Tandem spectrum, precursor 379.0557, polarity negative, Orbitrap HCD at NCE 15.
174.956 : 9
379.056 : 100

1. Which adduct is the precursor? [M+Cl]-
2. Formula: C14H20N2O4S2
3. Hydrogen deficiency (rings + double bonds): 6
4. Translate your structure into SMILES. O=C(NCc1cccs1)N1CCOC2(CCS(=O)(=O)CC2)C1
